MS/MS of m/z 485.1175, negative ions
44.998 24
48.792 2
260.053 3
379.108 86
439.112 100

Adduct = [M+HCOO]-
Candidate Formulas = C17H24Cl2F2N4O3 (-0.1 ppm), C18H24N4O5S2 (+1.1 ppm), C14H24N4O10S (-4.6 ppm); 145 CHNOPSFCl formulas within 5 ppm
Formula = C18H24N4O5S2
Smiles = C1CSCCN1S(=O)(=O)c1nn(CC)cc1C(=O)Nc1cc(OC)cc(OC)c1
Name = N-(3,5-DIMETHOXYPHENYL)-1-ETHYL-3-(THIOMORPHOLINE-4-SULFONYL)-1H-PYRAZOLE-4-CARBOXAMIDE
Instrument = Orbitrap ID-X
Collision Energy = NCE 20
